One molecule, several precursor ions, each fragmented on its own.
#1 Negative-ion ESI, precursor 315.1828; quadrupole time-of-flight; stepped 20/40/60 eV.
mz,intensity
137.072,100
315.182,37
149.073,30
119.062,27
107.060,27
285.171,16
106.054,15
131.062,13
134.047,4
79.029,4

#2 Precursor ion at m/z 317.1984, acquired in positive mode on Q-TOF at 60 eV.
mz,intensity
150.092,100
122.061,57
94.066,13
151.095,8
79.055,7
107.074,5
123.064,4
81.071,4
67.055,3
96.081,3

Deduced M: 316.1901 from 315.1828 as [M-H]-, 316.1911 from 317.1984 as [M+H]+.
Question: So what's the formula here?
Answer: C17H24N4O2
Question: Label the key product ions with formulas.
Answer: from the [M+H]+ precursor, 150.092 C9H12NO+, 122.061 C7H8NO+, 107.074 C7H9N+, 94.066 C6H8N+, 79.055 C6H7+
Question: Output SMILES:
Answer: CCn1c(C)cc(C(=O)NCC2CCOC2c2cn[nH]c2)c1C
Question: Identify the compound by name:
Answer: 1-ethyl-2,5-dimethyl-N-{[(2S,3R)-2-(1H-pyrazol-4-yl)oxolan-3-yl]methyl}-1H-pyrrole-3-carboxamide
